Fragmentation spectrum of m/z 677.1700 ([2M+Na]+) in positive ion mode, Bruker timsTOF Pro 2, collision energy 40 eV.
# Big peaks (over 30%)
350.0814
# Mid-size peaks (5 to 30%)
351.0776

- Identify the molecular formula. C18H14FNO4
